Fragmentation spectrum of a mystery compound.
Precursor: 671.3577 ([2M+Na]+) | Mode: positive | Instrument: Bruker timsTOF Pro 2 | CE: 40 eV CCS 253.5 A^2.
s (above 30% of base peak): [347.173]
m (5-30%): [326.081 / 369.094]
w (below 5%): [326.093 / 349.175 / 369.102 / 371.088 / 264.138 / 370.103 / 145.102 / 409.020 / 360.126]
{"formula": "C20H24N2O2", "smiles": "Cc1cccc(C2CC(Nc3cccc(C(=O)NCCO)c3)C2)c1", "name": "N-(2-hydroxyethyl)-3-{[3-(3-methylphenyl)cyclobutyl]amino}benzamide"}
